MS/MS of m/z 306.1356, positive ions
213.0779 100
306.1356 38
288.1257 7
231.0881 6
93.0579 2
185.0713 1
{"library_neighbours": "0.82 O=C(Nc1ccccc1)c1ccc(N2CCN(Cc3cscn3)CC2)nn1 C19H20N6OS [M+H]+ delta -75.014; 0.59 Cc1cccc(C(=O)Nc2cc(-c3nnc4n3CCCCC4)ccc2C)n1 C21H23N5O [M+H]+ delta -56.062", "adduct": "[M+H]+", "neutral_mass": "305.1277", "candidate_formulas": "C11H20ClF4N3 (+0.4 ppm), C17H15N5O (+2.2 ppm), C7H21F2N7S2 (+5.0 ppm); 30 CHNOPSFCl formulas within 10 ppm", "formula": "C17H15N5O", "neutral_losses": "H2O (water) to 288.1257", "rdbe": "13", "smiles": "O=C(Nc1ccccc1)c1ccc(NCc2ccncc2)nn1", "instrument": "Bruker timsTOF Pro 2", "collision_energy": "20 eV"}
